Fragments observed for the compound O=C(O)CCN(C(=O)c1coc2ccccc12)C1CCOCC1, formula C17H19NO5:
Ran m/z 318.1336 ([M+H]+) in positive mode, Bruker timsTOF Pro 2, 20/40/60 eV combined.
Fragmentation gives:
# mass/charge,intensity,annotation
318.134,3,C17H20NO5+
300.124,3,C17H18NO4+
234.077,6,C12H12NO4+
216.066,8,C12H10NO3+
145.029,100,C9H5O2+
117.034,3,C8H5O+
114.092,8,C6H12NO+
89.040,11,C7H5+
Ion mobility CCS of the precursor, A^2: 170.9
